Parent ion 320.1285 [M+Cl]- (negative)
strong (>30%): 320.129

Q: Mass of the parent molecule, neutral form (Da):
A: 285.1590
Q: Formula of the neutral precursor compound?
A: C15H19N5O
Q: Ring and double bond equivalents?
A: 9
Q: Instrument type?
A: Orbitrap ID-X
Q: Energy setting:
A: NCE 15/20/60 merged
